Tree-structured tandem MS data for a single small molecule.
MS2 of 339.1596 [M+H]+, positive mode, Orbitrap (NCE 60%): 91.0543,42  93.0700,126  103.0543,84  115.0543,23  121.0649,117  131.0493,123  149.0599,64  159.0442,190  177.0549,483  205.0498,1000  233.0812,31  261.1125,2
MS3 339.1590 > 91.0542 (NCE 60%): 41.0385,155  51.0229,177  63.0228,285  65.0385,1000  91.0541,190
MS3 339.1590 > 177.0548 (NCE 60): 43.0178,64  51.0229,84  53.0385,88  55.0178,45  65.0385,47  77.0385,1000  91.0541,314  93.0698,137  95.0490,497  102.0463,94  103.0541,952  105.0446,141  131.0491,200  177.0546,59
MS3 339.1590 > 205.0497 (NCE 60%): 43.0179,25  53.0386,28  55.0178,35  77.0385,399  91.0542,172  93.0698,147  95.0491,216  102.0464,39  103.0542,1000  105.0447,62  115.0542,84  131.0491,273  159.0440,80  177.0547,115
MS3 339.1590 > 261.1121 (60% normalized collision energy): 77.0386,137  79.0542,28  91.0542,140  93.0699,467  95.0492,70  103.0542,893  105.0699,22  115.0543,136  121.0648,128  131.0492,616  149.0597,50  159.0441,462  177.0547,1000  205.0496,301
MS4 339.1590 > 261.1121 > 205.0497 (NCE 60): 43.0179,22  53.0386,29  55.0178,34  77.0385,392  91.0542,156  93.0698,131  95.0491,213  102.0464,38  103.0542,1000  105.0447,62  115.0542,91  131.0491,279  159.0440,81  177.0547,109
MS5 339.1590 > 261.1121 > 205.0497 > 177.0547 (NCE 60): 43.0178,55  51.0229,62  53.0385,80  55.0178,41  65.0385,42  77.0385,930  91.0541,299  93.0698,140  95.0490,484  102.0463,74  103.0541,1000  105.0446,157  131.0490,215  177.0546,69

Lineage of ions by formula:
C21H23O4+ -(C14H16O4)-> C7H7+
C21H23O4+ -(C6H6)-> C15H17O4+ -(C4H8)-> C11H9O4+ -(CO)-> C10H9O3+
{"formula": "C21H22O4", "smiles": "c1(Cc2ccccc2)c(C)c2ccc(OCC)c(OCC)c2oc1=O"}
